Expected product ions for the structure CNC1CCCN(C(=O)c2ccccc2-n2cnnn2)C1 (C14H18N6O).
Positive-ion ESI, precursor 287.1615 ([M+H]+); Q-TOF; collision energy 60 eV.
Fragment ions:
- S (30-100%): 90.035; 117.046
- M (5-30%): 84.082; 145.041
- W (0-5%): 186.067
CCS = 160.9
